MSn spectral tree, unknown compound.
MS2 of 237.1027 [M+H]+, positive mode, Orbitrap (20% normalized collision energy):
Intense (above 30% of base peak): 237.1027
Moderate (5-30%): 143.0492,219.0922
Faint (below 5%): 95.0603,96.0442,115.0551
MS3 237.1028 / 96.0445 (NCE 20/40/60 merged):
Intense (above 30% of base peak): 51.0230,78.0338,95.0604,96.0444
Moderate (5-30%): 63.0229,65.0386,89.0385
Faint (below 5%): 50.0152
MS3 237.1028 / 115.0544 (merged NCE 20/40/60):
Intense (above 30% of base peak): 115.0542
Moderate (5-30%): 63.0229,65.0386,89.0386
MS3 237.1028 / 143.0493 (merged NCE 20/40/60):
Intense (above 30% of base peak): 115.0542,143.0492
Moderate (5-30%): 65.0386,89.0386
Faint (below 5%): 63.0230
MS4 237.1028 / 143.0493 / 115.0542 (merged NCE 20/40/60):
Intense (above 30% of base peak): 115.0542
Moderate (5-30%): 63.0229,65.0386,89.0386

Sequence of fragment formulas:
C15H13N2O+, minus C6H6N2O gives C9H7+
C15H13N2O+, minus C5H6N2 gives C10H7O+, minus CO gives C9H7+
Question: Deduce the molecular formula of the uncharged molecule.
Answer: C15H12N2O
Question: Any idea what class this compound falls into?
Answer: Imidazopyridines / Imidazopyridinones
Question: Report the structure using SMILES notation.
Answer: O=C1N=C2C=CC=CN2C12Cc1ccccc1C2
